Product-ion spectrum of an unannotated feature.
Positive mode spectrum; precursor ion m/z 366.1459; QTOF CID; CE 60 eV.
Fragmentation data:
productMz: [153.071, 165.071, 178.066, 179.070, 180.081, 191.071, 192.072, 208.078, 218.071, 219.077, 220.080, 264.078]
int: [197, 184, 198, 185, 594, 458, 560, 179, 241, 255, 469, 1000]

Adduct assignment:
[M+H]+
Empirical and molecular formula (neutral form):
C20H19N3O4
Give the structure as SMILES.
COC(=O)c1ccc(C=Cc2cc(C(=O)O)c3cnn(C(C)C)c3n2)cc1
